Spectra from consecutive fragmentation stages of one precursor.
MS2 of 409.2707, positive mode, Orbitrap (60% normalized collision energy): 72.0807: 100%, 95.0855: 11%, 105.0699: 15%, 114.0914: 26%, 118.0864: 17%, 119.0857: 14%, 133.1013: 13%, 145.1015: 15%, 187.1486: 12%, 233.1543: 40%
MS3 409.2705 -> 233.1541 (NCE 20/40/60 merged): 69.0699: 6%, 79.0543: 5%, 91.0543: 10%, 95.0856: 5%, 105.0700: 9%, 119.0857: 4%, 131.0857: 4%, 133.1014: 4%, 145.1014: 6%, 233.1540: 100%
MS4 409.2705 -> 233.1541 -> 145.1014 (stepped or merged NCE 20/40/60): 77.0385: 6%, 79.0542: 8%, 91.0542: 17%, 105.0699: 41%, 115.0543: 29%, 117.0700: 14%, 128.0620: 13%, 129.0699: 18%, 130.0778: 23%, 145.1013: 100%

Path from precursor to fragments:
C22H37N2O5+ -(C7H16N2O3)-> C15H21O2+ -(C4H8O2)-> C11H13+
Question: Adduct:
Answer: [M+NH4]+
Question: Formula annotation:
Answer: C22H33NO5
Question: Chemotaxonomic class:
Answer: Organoheterocyclic compounds > Naphthofurans
Question: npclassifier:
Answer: Terpenoids; Sesquiterpenoids; Drimane sesquiterpenoids
Question: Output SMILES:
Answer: C12(C)C3=C(CCC1C(C)(C)CCC2OC(=O)C(NC(C)=O)C(C)C)C(=O)OC3
Question: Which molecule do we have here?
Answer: Purpuride
Question: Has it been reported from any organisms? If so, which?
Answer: Penicillium purpurogenum
